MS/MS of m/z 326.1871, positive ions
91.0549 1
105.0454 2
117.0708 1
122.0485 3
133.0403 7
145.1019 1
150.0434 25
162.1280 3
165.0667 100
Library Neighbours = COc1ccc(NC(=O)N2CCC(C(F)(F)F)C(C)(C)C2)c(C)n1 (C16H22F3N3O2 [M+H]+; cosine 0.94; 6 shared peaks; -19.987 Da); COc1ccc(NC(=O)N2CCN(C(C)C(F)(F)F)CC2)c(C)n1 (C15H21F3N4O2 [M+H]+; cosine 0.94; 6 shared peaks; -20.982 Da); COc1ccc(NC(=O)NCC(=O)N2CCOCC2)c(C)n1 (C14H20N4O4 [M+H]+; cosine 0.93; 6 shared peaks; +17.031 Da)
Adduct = [M+H]+
Candidate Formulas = C14H26F3N3S (-0.4 ppm), C19H23N3O2 (+2.4 ppm), C14H29FNO4P (-6.1 ppm); 28 CHNOPSFCl formulas within 10 ppm
Formula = C19H23N3O2
Precursor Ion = C19H24N3O2+
Fragments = 165.0667 C8H9N2O2+, 162.1280 C11H16N+, 150.0434 C7H6N2O2+, 133.0403 C7H5N2O+
Groups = methoxy; urea; benzene ring; pyridine; pyrrolidine
Smiles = c1(CC2CCN(C(=O)Nc3ccc(OC)nc3C)C2)ccccc1
Instrument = Bruker timsTOF Pro 2
Collision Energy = 40 eV
Ccs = 184.3
